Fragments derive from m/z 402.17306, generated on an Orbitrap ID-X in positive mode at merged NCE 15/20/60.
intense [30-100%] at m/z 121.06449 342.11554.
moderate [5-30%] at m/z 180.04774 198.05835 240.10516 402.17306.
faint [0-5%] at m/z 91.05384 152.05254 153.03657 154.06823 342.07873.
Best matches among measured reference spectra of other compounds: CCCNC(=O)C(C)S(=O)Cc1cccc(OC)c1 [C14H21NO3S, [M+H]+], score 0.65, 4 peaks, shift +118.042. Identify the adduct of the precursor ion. [M+H]+. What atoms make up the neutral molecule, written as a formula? C22H27NO4S. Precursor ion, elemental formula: C22H28NO4S+. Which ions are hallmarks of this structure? 121.06449 = methoxybenzyl. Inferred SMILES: CCCOC(=O)c1c(NC(=O)CCc2ccc(OC)cc2)sc2c1CCCC2.
